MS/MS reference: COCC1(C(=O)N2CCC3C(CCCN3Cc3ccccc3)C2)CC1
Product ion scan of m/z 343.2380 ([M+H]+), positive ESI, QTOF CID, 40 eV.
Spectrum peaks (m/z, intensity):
"peak_mz","Relative","ion"
"81.034","8","C5H5O+"
"83.050","4","C5H7O+"
"91.055","100","C7H7+"
"96.081","10","C6H10N+"
"113.060","10","C6H9O2+"
"122.097","5","C8H12N+"
"123.104","3","C8H13N+"
"343.239","4","C21H31N2O2+"
